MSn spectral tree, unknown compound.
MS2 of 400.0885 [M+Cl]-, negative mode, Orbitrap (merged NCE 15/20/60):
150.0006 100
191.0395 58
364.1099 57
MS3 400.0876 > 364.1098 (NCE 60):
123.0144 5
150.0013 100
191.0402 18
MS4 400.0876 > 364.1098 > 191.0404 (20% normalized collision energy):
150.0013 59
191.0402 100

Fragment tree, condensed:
C20H19ClN3O2S- -(ClH)-> C20H18N3O2S- -(C10H9N2O)-> C10H9NOS-
{"formula": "C20H19N3O2S", "name": "N-[4-({[5-(2-METHYLPHENYL)-1,3,4-OXADIAZOL-2-YL]METHYL}SULFANYL)PHENYL]CYCLOPROPANECARBOXAMIDE", "smiles": "Cc1ccccc1-c1nnc(CSc2ccc(NC(=O)C3CC3)cc2)o1"}
